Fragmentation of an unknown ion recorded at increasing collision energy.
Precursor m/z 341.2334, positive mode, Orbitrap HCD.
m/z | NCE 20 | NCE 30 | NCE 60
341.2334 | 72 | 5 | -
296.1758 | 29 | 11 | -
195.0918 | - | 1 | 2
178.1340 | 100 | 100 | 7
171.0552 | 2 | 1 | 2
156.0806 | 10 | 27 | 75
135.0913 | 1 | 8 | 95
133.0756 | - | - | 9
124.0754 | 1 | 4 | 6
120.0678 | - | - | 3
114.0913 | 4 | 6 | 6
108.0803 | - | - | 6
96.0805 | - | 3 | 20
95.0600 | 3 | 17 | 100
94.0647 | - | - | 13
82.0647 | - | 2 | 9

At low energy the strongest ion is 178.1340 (C10H16N3+), but at high energy 95.0600 (C5H7N2+) outgrows it.
Name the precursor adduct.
[M+H]+
Interpreted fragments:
296.1758 C18H22N3O+; 178.1340 C10H16N3+; 156.0806 C11H10N+; 135.0913 C8H11N2+; 96.0805 C6H10N+; 95.0600 C5H7N2+; 94.0647 C6H8N+
Best-fit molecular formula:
C20H28N4O
SMILES:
c1ccc(NC(=O)CN2CCC(Cc3cnn(C)c3)C2)c(C(C)C)c1
